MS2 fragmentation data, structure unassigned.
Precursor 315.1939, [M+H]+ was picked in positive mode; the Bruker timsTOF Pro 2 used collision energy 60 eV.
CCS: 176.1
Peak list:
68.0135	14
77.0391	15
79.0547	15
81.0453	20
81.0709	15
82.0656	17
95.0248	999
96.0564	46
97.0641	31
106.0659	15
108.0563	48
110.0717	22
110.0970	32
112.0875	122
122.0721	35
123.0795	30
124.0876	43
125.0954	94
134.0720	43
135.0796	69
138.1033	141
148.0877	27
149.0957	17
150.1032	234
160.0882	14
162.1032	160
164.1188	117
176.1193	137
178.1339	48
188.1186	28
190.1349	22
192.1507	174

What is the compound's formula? C16H22N6O. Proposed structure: CC(C)c1n[nH]c(C2CN(C(=O)c3cnc[nH]3)CC2C2CC2)n1.
